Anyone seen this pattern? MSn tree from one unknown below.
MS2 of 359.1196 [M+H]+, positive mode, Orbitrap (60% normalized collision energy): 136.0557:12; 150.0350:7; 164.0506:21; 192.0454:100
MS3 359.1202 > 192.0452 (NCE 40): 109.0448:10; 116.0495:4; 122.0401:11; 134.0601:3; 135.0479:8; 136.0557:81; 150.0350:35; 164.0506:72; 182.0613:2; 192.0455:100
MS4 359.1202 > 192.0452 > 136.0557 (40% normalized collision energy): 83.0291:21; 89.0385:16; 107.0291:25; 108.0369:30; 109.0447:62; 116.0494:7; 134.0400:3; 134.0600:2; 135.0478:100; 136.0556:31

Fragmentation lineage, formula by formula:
C19H17F2N2O3+ -(C9H10FNO)-> C10H7FNO2+ -(C2O2)-> C8H7FN+
Formula: C19H16F2N2O3
Smiles: O=C1CCc2cc(C(=O)N3CCOc4cccc(F)c4C3)c(F)cc2N1
